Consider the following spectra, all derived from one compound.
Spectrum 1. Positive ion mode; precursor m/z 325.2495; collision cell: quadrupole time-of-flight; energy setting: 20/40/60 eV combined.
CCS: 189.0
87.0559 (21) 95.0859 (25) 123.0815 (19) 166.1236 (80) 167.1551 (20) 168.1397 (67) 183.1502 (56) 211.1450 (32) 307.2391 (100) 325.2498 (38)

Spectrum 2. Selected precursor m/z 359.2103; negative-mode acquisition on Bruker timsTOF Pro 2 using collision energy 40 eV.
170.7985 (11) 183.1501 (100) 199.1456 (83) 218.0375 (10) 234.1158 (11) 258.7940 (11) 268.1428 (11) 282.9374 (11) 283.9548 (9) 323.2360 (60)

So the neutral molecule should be 324.2422 from 325.2495 as [M+H]+; 324.2409 from 359.2103 as [M+Cl]-.
Question: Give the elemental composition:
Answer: C18H32N2O3
Question: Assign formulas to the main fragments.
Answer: from the [M+Cl]- precursor, 323.2360 C18H31N2O3-; 234.1158 C13H16NO3-; 199.1456 C10H19N2O2-; 183.1501 C10H19N2O-
Question: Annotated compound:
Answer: 2-cyclohexyl-N-{2-[(1-hydroxy-4-methylcyclohexyl)formamido]ethyl}acetamide
Question: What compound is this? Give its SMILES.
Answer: C(CNC(=O)CC1CCCCC1)NC(=O)C1(O)CCC(C)CC1
